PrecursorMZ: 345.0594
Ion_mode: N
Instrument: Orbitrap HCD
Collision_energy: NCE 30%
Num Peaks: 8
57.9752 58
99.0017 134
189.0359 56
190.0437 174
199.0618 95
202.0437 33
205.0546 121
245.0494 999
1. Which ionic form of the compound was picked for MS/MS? [M-H]-
2. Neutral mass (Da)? 346.0671
3. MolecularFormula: C14H14N6OS2
4. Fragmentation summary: 245.0494 C11H9N4OS-, 205.0546 C9H9N4S-, 202.0437 C10H8N3S-, 190.0437 C9H8N3S-, 99.0017 C3H3N2S-, 57.9752 CNS-
5. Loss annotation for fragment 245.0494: C3H4N2S
6. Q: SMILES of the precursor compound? n1nc(SCC(=O)Nc2nccs2)n(N)c1-c1ccc(C)cc1
